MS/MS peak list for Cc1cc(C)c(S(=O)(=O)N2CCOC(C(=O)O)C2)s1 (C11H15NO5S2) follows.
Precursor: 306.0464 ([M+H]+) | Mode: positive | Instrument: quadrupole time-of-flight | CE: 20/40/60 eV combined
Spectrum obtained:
strong (>30%): 174.9889 [C6H7O2S2+]
medium (5-30%): 77.0391 86.0605 [C4H8NO+] 99.0269 [C5H7S+] 111.0269 [C6H7S+] 127.0216 260.0413 [C10H14NO3S2+]
weak (<5%): 67.0550 70.9957 78.0465 84.0450 [C4H6NO+] 113.0424 [C6H9S+] 158.9936 [C6H7OS2+] 166.0173 [C4H8NO4S+]
